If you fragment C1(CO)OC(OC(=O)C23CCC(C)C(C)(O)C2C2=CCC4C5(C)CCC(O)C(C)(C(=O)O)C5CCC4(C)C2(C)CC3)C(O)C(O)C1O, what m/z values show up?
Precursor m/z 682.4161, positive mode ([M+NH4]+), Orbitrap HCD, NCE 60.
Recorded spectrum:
# strong (> 30 %)
81.0697, 95.0853, 105.0697, 107.0853, 119.0854, 121.1009, 131.0854, 133.1012, 145.1010, 147.1167, 173.1328, 175.1480, 185.1327, 187.1484, 199.1481, 201.1639
